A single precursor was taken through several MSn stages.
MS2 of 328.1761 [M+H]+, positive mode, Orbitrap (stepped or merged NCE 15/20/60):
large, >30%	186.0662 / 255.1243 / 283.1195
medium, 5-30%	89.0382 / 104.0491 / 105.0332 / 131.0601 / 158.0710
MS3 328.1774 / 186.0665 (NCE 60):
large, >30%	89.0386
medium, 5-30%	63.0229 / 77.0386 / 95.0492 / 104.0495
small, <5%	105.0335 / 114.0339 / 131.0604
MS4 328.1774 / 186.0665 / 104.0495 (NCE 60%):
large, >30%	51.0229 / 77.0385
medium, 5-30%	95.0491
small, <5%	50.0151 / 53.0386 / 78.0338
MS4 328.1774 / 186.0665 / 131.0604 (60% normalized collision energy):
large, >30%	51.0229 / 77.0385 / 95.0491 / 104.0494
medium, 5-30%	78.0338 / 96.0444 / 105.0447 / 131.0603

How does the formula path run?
C17H22N5O2+, minus C7H14N2O gives C10H8N3O+, minus C3H2N2O gives C7H6N+
C17H22N5O2+, minus C7H14N2O gives C10H8N3O+, minus C2HNO gives C8H7N2+
formula: C17H21N5O2
smiles: CN(C)C(=O)C1CCCN1C(=O)c1ccc(Cn2cncn2)cc1
